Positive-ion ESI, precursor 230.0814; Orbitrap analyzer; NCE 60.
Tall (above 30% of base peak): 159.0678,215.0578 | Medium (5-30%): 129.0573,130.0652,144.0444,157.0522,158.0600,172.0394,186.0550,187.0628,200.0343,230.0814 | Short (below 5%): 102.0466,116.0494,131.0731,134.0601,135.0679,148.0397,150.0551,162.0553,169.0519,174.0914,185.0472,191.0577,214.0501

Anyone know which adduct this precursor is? [M+H]+
Provide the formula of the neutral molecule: C13H11NO3
Precursor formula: C13H12NO3+
What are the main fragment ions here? 215.0578 C12H9NO3+; 187.0628 C11H9NO2+; 186.0550 C11H8NO2+
Can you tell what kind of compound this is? Quinolines and derivatives
Detected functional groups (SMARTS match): methoxy, benzene ring, pyridine, furan
Candidate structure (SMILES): COc1ccc2c(OC)c3ccoc3nc2c1
Give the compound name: Evolitrine
Which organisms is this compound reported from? Sarcomelicope argyrophylla, Drummondita calida, Boronia pinnata, Almeidea rubra and others
